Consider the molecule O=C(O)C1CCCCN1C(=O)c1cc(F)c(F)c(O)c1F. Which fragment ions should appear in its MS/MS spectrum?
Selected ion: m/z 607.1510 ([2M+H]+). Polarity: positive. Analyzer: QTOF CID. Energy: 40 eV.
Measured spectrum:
+++ > 30 %: 258.073 | ++ 5–30 %: 286.068 | + ≤ 5 %: 84.081
